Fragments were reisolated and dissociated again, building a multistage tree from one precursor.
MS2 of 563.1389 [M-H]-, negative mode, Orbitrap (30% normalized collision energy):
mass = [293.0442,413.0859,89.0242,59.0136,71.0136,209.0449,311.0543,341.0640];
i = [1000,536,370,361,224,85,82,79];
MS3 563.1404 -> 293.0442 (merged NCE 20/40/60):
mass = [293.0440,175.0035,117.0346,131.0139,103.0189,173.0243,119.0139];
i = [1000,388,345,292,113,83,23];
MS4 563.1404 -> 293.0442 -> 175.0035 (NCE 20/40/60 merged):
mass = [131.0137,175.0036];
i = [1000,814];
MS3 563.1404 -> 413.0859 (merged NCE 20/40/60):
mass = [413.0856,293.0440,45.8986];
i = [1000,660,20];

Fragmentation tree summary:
C26H27O14- -(C9H18O9)-> C17H9O5- -(C8H6O)-> C9H3O4-
C26H27O14- -(C5H10O5)-> C21H17O9-
Which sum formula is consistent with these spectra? C26H28O14. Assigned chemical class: Phenylpropanoids and polyketides > Flavonoids > Flavonoid glycosides. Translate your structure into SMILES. O=c1cc(-c2ccc(O)cc2)oc2cc(O)c(C3OC(CO)C(O)C(O)C3OC3OCC(O)C(O)C3O)c(O)c12. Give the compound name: Isovitexin 2''-O-arabinoside.
